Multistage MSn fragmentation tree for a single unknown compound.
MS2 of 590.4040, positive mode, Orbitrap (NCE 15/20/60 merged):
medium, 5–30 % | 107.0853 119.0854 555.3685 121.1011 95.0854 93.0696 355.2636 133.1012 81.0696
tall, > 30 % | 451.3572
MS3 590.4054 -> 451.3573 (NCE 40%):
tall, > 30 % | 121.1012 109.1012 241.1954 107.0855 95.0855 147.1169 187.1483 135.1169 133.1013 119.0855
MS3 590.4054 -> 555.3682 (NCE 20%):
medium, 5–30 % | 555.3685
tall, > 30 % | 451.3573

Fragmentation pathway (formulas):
C34H56NO7+ -(C3H9NO5)-> C31H47O2+
C34H56NO7+ -(H5NO)-> C34H51O6+
ADDUCT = [M+NH4]+
FORMULA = C34H52O7
NP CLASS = Terpenoids; Triterpenoids
SMILES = CC1(C)C(OC(=O)CC(=O)O)CCC2(C)C3=C(CCC21)C1(C)CCC(C(C)CCC(=C)C(C)C(=O)O)C1(C)C(O)C3
